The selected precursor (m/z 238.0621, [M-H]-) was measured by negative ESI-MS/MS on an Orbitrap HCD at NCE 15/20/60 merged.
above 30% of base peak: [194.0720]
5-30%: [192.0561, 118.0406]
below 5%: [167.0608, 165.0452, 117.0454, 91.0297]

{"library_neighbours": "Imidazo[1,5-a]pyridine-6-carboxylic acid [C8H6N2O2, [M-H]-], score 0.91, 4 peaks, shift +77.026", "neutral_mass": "239.0695", "formula": "C13H9N3O2", "precursor_ion": "C13H8N3O2-", "fragments": "194.0720 C12H8N3-, 192.0561 C12H6N3-, 117.0454 C7H5N2-", "smiles": "O=C(O)c1cccnc1-n1cnc2ccccc21"}
